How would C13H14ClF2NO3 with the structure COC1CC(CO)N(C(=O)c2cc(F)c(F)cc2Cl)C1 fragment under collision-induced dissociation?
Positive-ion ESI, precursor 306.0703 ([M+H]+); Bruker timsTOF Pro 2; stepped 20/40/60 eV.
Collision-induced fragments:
MINOR (0-5%)	112.013 [C6H2F2+]; 114.092 [C6H12NO+]; 256.035 [C12H9ClF2NO+]
INTERMEDIATE (5-30%)	96.985; 146.982 [C6H2ClF2+]; 306.071 [C13H15ClF2NO3+]
DOMINANT (30-100%)	174.978 [C7H2ClF2O+]; 288.061 [C13H13ClF2NO2+]
CCS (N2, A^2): 160.8
